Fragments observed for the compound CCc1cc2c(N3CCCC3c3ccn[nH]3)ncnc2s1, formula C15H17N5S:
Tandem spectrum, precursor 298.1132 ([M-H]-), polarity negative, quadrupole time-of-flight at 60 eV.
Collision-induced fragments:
Major [30-100%] at m/z 107.0619 [C6H7N2-] / 162.0133 [C7H4N3S-] / 163.0214 [C7H5N3S-].
Moderate [5-30%] at m/z 106.0537 [C6H6N2-] / 117.0461 [C7H5N2-] / 178.0445 [C8H8N3S-].
Minor [0-5%] at m/z 80.0375 [C4H4N2-] / 124.0230 / 150.0126 [C6H4N3S-].
